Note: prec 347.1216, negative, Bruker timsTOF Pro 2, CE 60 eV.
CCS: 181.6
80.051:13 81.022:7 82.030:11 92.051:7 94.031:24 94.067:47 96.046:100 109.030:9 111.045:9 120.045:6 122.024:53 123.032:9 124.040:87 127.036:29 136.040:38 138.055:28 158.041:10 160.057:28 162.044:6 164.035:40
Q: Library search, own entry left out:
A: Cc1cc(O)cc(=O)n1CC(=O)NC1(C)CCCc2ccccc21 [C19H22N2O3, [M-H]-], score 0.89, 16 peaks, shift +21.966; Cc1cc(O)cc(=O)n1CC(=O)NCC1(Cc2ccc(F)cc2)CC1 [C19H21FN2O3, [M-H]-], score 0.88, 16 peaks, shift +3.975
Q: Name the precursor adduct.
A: [M-H]-
Q: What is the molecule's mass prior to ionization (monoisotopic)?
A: 348.1285
Q: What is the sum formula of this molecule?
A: C18H18F2N2O3
Q: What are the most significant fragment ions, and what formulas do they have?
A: 164.035 C8H6NO3-; 138.055 C7H8NO2-; 136.040 C7H6NO2-; 127.036 C7H5F2-; 124.040 C6H6NO2-; 122.024 C6H4NO2-; 96.046 C5H6NO-; 94.067 C6H8N-
Q: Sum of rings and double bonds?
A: 10
Q: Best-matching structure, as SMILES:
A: C1Cc2c(F)cc(F)cc2C(NC(=O)Cn2c(C)cc(O)cc2=O)C1
